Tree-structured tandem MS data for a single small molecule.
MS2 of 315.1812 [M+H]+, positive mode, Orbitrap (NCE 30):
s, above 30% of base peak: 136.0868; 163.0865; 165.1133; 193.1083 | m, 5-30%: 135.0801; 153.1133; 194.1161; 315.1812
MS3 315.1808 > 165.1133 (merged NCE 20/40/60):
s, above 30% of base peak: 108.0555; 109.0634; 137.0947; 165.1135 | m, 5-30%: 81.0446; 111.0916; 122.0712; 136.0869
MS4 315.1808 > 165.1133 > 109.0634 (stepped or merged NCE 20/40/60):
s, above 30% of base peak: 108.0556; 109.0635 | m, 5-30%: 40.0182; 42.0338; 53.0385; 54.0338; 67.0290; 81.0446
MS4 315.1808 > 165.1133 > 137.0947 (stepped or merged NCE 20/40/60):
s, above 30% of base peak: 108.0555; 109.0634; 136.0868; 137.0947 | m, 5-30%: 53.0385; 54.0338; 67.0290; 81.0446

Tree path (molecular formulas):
C17H23N4O2+ -(C9H10O2)-> C8H13N4+ -(C3H6N)-> C5H7N3+
C17H23N4O2+ -(C9H10O2)-> C8H13N4+ -(CH2N)-> C7H11N3+
1. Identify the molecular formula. C17H22N4O2
2. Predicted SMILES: CCn1cc(C=NNC(=O)COc2cccc(C)c2C)c(C)n1
